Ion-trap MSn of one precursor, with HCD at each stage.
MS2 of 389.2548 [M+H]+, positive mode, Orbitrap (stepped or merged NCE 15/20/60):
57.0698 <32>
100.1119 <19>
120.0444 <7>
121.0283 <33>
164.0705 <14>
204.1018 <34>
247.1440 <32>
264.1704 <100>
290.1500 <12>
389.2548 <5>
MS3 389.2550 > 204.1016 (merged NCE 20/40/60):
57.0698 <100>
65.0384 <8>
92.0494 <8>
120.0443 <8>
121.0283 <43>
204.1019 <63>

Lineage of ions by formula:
C21H33N4O3+ -(C9H19N3O)-> C12H14NO2+
FORMULA: C21H32N4O3
SMILES: CC(C)(C)C(=O)Nc1ccc(C(=O)NCCNC(=O)NC2CCCCC2)cc1
